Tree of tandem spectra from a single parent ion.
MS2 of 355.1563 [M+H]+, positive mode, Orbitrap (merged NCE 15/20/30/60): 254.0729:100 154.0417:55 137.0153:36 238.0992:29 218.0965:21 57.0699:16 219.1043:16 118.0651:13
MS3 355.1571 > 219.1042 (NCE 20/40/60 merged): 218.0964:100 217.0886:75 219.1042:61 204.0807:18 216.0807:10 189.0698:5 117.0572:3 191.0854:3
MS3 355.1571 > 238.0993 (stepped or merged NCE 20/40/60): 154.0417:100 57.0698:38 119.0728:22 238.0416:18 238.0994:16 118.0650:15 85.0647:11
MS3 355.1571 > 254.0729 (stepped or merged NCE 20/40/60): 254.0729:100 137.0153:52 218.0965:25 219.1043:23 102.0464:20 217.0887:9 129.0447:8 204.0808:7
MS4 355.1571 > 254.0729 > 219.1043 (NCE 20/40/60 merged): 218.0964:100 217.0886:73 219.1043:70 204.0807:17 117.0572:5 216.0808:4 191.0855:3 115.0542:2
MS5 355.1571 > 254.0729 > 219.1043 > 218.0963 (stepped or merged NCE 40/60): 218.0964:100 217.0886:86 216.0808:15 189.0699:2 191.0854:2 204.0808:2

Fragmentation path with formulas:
C21H24ClN2O+ -(C5H11ClNO)-> C16H13N+
C21H24ClN2O+ -(C8H7N)-> C13H17ClNO+
C21H24ClN2O+ -(C5H11NO)-> C16H13ClN+ -(Cl)-> C16H13N+ -(H)-> C16H12N+
1. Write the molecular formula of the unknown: C21H23ClN2O
2. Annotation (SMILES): CC(C)CC(=O)NCC(c1ccccc1Cl)c1c[nH]c2ccccc12
3. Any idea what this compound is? N-[2-(2-chlorophenyl)-2-(1H-indol-3-yl)ethyl]-3-methylbutanamide
